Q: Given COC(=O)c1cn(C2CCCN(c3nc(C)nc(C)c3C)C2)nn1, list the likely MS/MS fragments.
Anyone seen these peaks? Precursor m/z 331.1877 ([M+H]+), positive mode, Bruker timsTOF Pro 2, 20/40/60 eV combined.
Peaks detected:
204.150[100]
331.188[59]
150.103[45]
162.103[41]
176.119[36]
190.134[26]
122.084[13]
121.076[12]
136.098[11]
148.088[9]
80.050[8]
164.120[6]
161.097[4]
303.182[4]
160.087[3]
135.092[3]
109.076[3]
94.066[3]
107.061[2]
174.103[2]
CCS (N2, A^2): 172.2
